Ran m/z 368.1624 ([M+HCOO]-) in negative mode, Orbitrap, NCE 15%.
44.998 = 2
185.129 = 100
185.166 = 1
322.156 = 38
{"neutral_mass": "323.1645", "candidate_formulas": "C14H24F3N3S (-0.3 ppm), C16H22FN3O3 (-1.0 ppm), C9H22FN9OS (-3.1 ppm), C16H25ClF3N (+4.4 ppm), C13H23F2N3O4 (-4.5 ppm); 15 CHNOPSFCl formulas within 5 ppm", "formula": "C16H22FN3O3", "fragments": "322.156 C16H21FN3O3-", "smiles": "CCNC(=O)NC1CCCC(OC(=O)Nc2ccc(F)cc2)C1"}
